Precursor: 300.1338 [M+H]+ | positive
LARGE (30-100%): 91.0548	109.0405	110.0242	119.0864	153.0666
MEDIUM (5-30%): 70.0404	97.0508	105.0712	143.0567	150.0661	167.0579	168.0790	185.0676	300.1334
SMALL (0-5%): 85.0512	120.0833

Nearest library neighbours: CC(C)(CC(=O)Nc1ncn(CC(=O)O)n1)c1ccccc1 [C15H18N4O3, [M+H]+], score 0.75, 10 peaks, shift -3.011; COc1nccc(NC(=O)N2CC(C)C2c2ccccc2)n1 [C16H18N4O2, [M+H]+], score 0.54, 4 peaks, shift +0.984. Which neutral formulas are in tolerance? C13H21ClF3NO (+0.5 ppm), C16H17N3O3 (-1.6 ppm), C10H23Cl2N5O (-4.8 ppm), C10H22ClN3O5 (+5.8 ppm), C10H19F2N3O5 (-9.2 ppm); 31 CHNOPSFCl formulas within 10 ppm. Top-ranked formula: C16H17N3O3. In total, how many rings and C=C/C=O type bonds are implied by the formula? 10. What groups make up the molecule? amide; lactam; benzene ring; piperazine. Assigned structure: Cc1ccccc1C1C(=O)NCCN1C(=O)c1ncoc1C. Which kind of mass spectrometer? Bruker timsTOF Pro 2. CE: stepped 20/40/60 eV. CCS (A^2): 247.9.
